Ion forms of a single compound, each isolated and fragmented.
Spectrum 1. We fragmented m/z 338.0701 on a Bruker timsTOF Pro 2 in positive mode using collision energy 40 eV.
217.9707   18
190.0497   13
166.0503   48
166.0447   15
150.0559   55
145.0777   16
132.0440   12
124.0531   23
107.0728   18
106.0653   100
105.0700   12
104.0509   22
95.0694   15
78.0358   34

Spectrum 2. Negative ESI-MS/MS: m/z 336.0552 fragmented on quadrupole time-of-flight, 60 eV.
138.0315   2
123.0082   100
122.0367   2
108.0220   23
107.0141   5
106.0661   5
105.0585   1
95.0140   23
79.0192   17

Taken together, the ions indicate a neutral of 337.0628 from 338.0701 as [M+H]+; 337.0625 from 336.0552 as [M-H]-.
formula	C15H15NO6S
fragments	from the [M+H]+ precursor, 150.0559 C8H8NO2+, 124.0531 C7H8O2+, 107.0728 C7H9N+, 106.0653 C7H8N+, 104.0509 C7H6N+
smiles	COc1ccc(O)c(S(=O)(=O)Nc2cccc(CC(=O)O)c2)c1
